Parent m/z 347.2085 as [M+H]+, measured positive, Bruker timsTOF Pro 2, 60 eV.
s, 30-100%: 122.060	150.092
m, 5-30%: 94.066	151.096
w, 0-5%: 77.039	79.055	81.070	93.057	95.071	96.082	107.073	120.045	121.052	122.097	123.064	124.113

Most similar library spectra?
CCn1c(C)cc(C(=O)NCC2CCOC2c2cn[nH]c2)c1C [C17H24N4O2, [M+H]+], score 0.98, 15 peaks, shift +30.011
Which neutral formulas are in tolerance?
C18H26N4O3 (+2.1 ppm), C15H30ClF3N2O (+3.9 ppm), C12H28F2N4O5 (-4.5 ppm), C18H29ClF2N2 (+7.2 ppm); 28 CHNOPSFCl formulas within 10 ppm
Molecular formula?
C18H26N4O3
What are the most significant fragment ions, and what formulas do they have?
150.092 C9H12NO+, 122.060 C7H8NO+, 107.073 C7H9N+, 94.066 C6H8N+, 81.070 C6H9+, 79.055 C6H7+
If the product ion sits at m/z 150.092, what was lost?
C9H15N3O2
Double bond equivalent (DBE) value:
8
Candidate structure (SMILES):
CCn1c(C)cc(C(=O)NCC2CC(c3nc(C)no3)CC2O)c1C
